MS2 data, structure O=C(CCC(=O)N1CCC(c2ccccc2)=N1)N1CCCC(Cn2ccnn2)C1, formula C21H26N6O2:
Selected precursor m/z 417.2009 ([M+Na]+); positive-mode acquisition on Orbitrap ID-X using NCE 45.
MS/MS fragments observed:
          mz      rel_int          Ion
     73.0283        0.128
    106.0263        0.208    C4H5NNaO+
    120.0784        0.089    C6H11NNa+
    121.0497        0.870    C5H8NNaO+
    122.0576        0.196    C5H9NNaO+
    126.0314        0.380     C7H5NNa+
    130.0653        0.099       C9H8N+
    168.0655        0.121    C9H9N2Na+
    176.1046        0.414   C9H15NNaO+
    184.0537        0.157
    204.0991        0.232 C10H15NNaO2+
    223.0843        1.000 C12H12N2NaO+
    308.1381        0.091 C16H19N3NaO2+
    348.1684        0.098 C19H23N3NaO2+
    417.2004        0.106 C21H26N6NaO2+
